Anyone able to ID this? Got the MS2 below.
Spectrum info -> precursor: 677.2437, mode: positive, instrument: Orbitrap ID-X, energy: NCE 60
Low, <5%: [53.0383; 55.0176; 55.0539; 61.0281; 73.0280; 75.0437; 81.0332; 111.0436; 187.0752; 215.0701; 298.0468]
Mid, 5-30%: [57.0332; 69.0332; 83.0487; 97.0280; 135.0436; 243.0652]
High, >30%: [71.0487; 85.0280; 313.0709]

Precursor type [M+H]+; M(neutral) = 677.2437 - 1.0073 = 676.2364 Da.
Note: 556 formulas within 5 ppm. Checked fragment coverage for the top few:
C31H42F2O12S -0.1 ppm, 100%
C27H33FN10O10 -0.1 ppm, 100%
C31H36N10O4S2 +0.3 ppm, 100%
C33H40O15 -0.4 ppm, 100%
Rather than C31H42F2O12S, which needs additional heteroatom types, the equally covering C33H40O15 is selected (-0.4 ppm, RDBE 14).
Working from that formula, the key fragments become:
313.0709 C17H13O6+, loss of C16H28O9
243.0652 C14H11O4+, loss of C19H30O11
97.0280 C5H5O2+, loss of C28H36O13
85.0280 C4H5O2+, loss of C29H36O13
83.0487 C5H7O+, loss of C28H34O14
71.0487 C4H7O+, loss of C29H34O14
69.0332 C4H5O+, loss of C29H36O14
57.0332 C3H5O+, loss of C30H36O14
55.0539 C4H7+, loss of C29H34O15
Which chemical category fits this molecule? Flavonoids / Flavonoid glycosides
Conclusion: Sagittatoside A, C33H40O15, COc1ccc(-c2oc3c(CC=C(C)C)c(O)cc(O)c3c(=O)c2OC2OC(C)C(O)C(O)C2OC2OC(CO)C(O)C(O)C2O)cc1.
